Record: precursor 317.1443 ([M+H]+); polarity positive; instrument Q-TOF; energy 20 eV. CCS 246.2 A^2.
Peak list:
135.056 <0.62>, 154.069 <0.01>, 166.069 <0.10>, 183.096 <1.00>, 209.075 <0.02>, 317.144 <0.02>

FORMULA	C16H20N4OS
SMILES	Cc1nc2c(s1)CCCC2CNC(=O)Nc1cnccc1C
